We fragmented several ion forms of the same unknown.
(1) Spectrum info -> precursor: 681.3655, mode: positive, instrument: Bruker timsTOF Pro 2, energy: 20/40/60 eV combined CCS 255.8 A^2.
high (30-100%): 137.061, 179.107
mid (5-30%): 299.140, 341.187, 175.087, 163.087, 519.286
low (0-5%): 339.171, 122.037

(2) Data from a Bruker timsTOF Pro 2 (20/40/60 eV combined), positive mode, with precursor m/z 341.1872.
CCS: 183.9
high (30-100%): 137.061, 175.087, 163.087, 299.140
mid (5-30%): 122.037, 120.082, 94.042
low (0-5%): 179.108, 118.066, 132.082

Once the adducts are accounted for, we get 340.1791 from 681.3655 as [2M+H]+; 340.1799 from 341.1872 as [M+H]+.
{"formula": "C20H24N2O3", "fragments": "from the [M+H]+ precursor, 299.140 C17H19N2O3+; 175.087 C10H11N2O+; 163.087 C9H11N2O+; 137.061 C8H9O2+; 122.037 C7H6O2+", "smiles": "COc1cc(CNc2ccc3c(c2)C(=O)NCC3)ccc1OC(C)C"}
